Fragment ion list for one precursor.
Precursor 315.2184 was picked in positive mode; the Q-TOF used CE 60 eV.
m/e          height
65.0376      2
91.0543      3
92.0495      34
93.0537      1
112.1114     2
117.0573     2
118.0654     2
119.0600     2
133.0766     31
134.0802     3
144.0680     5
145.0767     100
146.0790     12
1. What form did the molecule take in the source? [M+H]+
2. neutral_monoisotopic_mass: 314.2107
3. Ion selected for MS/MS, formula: C18H27N4O+
4. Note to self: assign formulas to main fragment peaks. 145.0767 C9H9N2+; 144.0680 C9H8N2+; 133.0766 C8H9N2+; 92.0495 C6H6N+; 91.0543 C7H7+
5. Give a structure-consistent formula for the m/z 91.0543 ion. C7H7+
6. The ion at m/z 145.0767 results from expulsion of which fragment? C9H18N2O
7. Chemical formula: C18H26N4O
8. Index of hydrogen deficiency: 8
9. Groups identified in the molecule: amide; secondary amine; pyridine; piperidine; imidazole
10. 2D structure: CCC1CN(C(C)=O)CCC1NCc1cnc2cc(C)ccn12
